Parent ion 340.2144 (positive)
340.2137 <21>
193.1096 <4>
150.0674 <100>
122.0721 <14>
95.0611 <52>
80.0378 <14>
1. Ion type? [M+H]+
2. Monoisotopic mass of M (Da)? 339.2059
3. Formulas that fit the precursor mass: C16H34FNOS2 (+1.6 ppm), C13H27F2N5O3 (-3.2 ppm), C19H25N5O (+3.6 ppm), C19H33NS2 (+5.0 ppm), C11H29N7O3S (+5.5 ppm); 20 CHNOPSFCl formulas within 10 ppm
4. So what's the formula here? C19H25N5O
5. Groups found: amide; aniline nitrogen; benzene ring; piperazine
6. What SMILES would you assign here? CCC1CN(c2ccccc2)CCN1C(=O)c1cnc(N(C)C)cn1
7. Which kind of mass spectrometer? Bruker timsTOF Pro 2
8. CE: stepped 20/40/60 eV
9. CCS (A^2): 185.3
